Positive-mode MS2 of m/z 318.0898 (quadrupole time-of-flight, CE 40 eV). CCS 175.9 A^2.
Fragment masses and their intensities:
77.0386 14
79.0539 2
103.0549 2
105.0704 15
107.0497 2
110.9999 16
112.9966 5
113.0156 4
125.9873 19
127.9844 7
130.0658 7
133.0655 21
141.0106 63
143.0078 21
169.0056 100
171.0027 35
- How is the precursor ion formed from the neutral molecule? [M+H]+
- Determine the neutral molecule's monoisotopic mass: 317.0819
- Which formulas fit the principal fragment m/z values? 169.0056 C8H6ClO2+, 141.0106 C7H6ClO+, 133.0655 C9H9O+
- m/z 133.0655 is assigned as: C9H9O+
- Assign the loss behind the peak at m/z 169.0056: C9H11NO
- From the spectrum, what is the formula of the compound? C17H16ClNO3
- Unsaturation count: 10
- Does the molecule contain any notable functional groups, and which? amide, methoxy, benzene ring, aryl chloride
- Putative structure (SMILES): c1c(OC)cc(Cl)cc1C(=O)NCC1Cc2ccccc2O1
